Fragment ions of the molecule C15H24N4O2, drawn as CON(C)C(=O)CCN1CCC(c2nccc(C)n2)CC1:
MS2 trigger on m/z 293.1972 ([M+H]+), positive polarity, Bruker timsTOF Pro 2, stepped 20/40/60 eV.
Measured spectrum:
70.065 (2, C4H8N+), 96.081 (5, C6H10N+), 121.076 (3, C7H9N2+), 131.060 (3, C8H7N2+), 132.068 (21, C8H8N2+), 135.092 (2, C8H11N2+), 145.077 (6, C9H9N2+), 146.083 (7, C9H10N2+), 147.092 (62, C9H11N2+), 159.091 (5, C10H11N2+), 161.107 (13, C10H13N2+), 190.134 (100, C11H16N3+), 293.198 (29, C15H25N4O2+)
Collision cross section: 172.4
